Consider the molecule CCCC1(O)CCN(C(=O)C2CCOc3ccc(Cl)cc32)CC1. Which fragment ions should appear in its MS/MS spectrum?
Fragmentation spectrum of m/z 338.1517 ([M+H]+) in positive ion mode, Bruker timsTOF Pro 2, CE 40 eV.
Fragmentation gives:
| m/z | rel. int. | ion |
|---|---|---|
| 84.082 | 5 | C5H10N+ |
| 103.055 | 5 | C8H7+ |
| 109.102 | 5 | C8H13+ |
| 126.129 | 11 | C8H16N+ |
| 132.058 | 7 |  |
| 139.032 | 22 | C8H8Cl+ |
| 167.026 | 100 | C9H8ClO+ |
| 320.142 | 2 | C18H23ClNO2+ |
Ion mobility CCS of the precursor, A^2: 181.0
